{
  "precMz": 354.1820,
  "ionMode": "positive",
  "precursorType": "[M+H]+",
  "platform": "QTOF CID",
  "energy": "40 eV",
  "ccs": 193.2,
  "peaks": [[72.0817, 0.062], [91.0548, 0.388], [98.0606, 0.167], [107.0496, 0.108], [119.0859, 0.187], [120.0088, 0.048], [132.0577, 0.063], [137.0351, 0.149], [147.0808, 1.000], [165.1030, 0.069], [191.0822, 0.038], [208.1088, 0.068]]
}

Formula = C20H23N3O3
Fragments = 147.0808 C10H11O+, 119.0859 C9H11+, 91.0548 C7H7+
Diagnostic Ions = 91.0548 = benzyl/tropylium
Smiles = O=C(NC1CCCOc2ccccc21)c1c[nH]c(C(=O)N2CCCC2)c1
